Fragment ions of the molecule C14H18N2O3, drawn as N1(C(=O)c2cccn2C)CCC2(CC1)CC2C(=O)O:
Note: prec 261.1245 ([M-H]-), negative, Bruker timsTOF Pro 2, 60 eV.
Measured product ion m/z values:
78.0343:114[C5H4N-] 80.0509:999[C5H6N-] 106.0306:508[C6H4NO-] 106.0668:150[C7H8N-] 108.0450:152[C6H6NO-] 119.0496:132[C8H7O-] 134.0621:79[C8H8NO-]
